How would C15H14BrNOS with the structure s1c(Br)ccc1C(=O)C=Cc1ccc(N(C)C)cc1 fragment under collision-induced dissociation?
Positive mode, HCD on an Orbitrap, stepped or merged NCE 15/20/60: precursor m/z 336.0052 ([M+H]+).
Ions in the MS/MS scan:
         n       Mass  Rel. Int.        Ion
-------------------------------------------
         1   188.9006      100.0  C5H2BrOS+
         2   336.0055       89.7 C15H15BrNOS+
         3   146.0965       32.6   C10H12N+
         4   174.0916       29.6  C11H12NO+
         5   107.0730       13.2     C7H9N+
         6   160.0758       13.1  C10H10NO+
         7   199.0453        7.5
         8   131.0730        7.5     C9H9N+
         9   320.9819        4.8 C14H12BrNOS+
        10   116.9336        4.8
        11   319.9742        4.7 C14H11BrNOS+
        12   160.9057        4.5   C4H2BrS+
        13    99.9978        4.4
        14   242.0639        4.1 C14H12NOS+
        15   132.0809        4.1    C9H10N+
        16   106.0652        3.9     C7H8N+
        17    81.9873        3.2     C4H2S+
        18   103.0543        3.0      C8H7+
        19   147.1043        2.8   C10H13N+
        20   181.0889        2.3
